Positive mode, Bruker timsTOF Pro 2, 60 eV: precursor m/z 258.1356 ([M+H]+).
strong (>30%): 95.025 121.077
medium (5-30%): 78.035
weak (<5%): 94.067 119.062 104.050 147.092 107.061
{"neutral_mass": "257.1277", "fragments": "121.077 C7H9N2+; 95.025 C4H3N2O+; 78.035 C5H4N+", "formula": "C13H15N5O", "groups": "amide; aniline nitrogen; pyridine; piperazine; pyrazole", "smiles": "O=C(c1cn[nH]c1)N1CCN(c2ccccn2)CC1", "name": "1-(1H-pyrazole-4-carbonyl)-4-(pyridin-2-yl)piperazine"}
